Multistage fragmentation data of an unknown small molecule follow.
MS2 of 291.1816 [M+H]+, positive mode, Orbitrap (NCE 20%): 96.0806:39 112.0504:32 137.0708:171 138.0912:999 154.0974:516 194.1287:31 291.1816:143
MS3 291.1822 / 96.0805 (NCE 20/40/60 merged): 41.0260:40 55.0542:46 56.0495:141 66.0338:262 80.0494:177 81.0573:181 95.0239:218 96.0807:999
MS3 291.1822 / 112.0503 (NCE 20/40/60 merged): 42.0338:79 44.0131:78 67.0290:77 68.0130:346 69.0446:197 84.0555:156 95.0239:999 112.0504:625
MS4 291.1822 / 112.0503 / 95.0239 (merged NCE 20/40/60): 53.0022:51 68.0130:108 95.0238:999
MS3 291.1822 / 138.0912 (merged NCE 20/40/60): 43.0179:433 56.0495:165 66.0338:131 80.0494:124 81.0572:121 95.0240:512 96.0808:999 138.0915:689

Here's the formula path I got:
C15H23N4O2+, minus C9H13N3O2 gives C6H10N+
C15H23N4O2+, minus C11H17NO gives C4H6N3O+, minus H3N gives C4H3N2O+
C15H23N4O2+, minus C7H11N3O gives C8H12NO+
{"formula": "C15H22N4O2", "smiles": "Cc1noc(C)c1C(C)(C)NC(=O)c1cnn(C(C)C)c1"}
